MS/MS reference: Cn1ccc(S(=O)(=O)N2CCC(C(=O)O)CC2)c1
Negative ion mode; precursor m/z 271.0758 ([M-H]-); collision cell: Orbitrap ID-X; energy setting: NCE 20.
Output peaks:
Mass Intensity
271.0749 1.00
227.0851 0.39
144.0119 0.09
159.0227 0.07
